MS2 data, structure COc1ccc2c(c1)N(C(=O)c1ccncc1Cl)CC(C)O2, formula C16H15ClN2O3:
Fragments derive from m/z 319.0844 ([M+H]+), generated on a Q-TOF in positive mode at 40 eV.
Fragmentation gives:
strong (>30%): 113.003 150.055
medium (5-30%): 139.990 164.071 170.048 178.087 179.094 197.072 198.043 199.049 227.045 239.046 240.090 243.076 255.114 268.085
